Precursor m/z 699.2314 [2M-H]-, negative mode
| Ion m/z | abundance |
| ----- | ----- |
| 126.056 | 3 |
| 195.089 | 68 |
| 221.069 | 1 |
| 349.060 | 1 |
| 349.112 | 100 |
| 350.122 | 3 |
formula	C16H16F2N4O3
precursor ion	C32H31F4N8O6-
fragments	349.112 C16H15F2N4O3-; 195.089 C8H11N4O2-
groups	carboxylic acid; amide; benzene ring; aryl fluoride
smiles	O=C(Cc1cc(F)ccc1F)NC1CC(C(=O)O)CC1n1ccnn1
instrument	Bruker timsTOF Pro 2
collision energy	20/40/60 eV combined
ccs	247.9
